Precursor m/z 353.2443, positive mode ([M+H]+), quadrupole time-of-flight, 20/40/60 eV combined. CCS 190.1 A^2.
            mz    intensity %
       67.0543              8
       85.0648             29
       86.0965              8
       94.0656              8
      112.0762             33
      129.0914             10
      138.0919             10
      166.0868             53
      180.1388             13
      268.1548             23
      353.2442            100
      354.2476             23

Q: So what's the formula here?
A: C19H32N2O4
Q: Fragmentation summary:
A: 268.1548 C14H22NO4+, 180.1388 C11H18NO+, 166.0868 C9H12NO2+, 112.0762 C6H10NO+, 85.0648 C5H9O+
Q: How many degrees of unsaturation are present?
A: 5
Q: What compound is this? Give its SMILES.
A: CC(OCC1CCCO1)C(=O)NC1CCC(C(=O)N2CCCCC2)C1
Q: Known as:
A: 2-[(oxolan-2-yl)methoxy]-N-[(1S,3R)-3-(piperidine-1-carbonyl)cyclopentyl]propanamide
